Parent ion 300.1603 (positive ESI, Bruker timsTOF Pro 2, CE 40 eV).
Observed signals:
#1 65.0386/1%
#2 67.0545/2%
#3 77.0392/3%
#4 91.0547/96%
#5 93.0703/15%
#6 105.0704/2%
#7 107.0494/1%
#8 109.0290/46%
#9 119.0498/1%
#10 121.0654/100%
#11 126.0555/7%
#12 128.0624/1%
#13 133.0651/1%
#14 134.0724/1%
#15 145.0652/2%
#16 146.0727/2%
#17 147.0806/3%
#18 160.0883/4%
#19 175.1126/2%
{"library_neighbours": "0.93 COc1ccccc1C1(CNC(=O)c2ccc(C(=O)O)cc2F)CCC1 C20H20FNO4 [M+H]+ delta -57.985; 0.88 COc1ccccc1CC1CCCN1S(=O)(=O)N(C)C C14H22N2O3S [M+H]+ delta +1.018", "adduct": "[M+H]+", "formula": "C18H21NO3", "groups": "amide, methoxy, benzene ring, furan", "smiles": "C1CCC1(CNC(=O)c1occc1C)c1ccccc1OC", "name": "N-{[1-(2-methoxyphenyl)cyclobutyl]methyl}-3-methylfuran-2-carboxamide"}
